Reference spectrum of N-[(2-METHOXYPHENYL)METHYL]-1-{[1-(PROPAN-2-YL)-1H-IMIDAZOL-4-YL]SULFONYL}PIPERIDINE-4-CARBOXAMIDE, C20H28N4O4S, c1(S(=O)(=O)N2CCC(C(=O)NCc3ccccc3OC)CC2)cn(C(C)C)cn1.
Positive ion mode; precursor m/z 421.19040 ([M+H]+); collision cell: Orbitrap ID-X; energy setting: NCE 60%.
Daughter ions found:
mz,intensity
65.03820,6
67.05381,3
70.06466,3
82.06474,6
83.07257,2
91.05381,100
93.06946,32
105.03302,7
107.04875,4
109.06436,25
110.05955,2
119.05996,17
121.06439,97
141.04777,4
149.00124,4
157.04265,3
160.01717,5
191.04830,24
202.06437,14
256.11193,3
